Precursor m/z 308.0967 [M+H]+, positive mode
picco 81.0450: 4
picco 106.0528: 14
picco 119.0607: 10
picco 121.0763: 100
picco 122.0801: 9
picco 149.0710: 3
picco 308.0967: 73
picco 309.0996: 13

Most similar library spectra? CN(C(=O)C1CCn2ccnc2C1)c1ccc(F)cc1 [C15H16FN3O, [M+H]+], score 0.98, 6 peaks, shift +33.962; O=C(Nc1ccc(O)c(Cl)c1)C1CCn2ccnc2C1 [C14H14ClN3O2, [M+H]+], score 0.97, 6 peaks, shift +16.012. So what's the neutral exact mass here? 307.0888. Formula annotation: C15H15ClFN3O. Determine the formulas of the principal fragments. 121.0763 C7H9N2+, 119.0607 C7H7N2+, 106.0528 C6H6N2+, 81.0450 C4H5N2+. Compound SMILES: Clc1cc(N(C)C(=O)C2CCn3ccnc3C2)ccc1F. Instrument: Bruker timsTOF Pro 2. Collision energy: stepped 20/40/60 eV. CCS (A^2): 170.5.
